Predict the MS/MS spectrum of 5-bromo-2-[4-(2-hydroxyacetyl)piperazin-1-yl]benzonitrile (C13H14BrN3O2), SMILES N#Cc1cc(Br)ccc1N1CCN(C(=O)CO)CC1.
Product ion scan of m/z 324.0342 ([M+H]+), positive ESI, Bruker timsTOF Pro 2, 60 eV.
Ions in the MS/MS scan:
# strong, 30-100%
144.069 [C9H8N2+], 143.074 [C10H9N+], 143.061 [C9H7N2+], 117.058
# medium, 5-30%
222.986 [C9H8BrN2+], 206.955 [C8H4BrN2+], 169.077 [C11H9N2+], 132.068 [C8H8N2+], 130.065, 118.054 [C7H6N2+]
CCS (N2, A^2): 161.9
